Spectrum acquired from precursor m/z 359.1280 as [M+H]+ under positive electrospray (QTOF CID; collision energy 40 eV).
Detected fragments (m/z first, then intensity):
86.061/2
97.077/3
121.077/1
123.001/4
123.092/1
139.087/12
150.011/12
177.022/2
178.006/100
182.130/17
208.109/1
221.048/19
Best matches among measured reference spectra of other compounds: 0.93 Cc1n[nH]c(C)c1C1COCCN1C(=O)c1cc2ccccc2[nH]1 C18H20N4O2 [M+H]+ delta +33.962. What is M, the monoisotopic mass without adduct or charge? 358.1197. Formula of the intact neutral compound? C18H19ClN4O2. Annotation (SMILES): C1CN(C(=O)c2[nH]c3ccccc3c2Cl)C(c2c(C)n[nH]c2C)CO1.
